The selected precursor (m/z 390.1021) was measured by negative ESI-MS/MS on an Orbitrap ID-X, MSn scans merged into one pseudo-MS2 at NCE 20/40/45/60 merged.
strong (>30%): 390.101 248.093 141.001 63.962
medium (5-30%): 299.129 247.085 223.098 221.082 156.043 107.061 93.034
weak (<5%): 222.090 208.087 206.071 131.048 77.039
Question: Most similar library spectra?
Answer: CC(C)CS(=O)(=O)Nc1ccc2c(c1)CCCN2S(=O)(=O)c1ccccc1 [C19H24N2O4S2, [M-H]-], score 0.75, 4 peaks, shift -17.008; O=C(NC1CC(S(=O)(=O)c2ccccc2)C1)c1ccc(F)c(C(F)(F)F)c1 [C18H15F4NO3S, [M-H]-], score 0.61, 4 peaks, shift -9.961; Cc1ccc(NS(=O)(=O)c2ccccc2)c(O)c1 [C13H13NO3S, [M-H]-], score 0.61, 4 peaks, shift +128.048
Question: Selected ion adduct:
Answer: [M-H]-
Question: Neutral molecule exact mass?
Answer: 391.1103
Question: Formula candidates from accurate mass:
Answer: C13H27Cl2N3O4S (-1.4 ppm), C20H17N5O2S (-2.4 ppm), C10H26N5O5PS2 (-4.9 ppm); 70 CHNOPSFCl formulas within 5 ppm
Question: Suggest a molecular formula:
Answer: C20H17N5O2S
Question: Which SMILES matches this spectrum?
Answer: Nc1ccc(Nc2nc3ccccc3nc2NS(=O)(=O)c2ccccc2)cc1
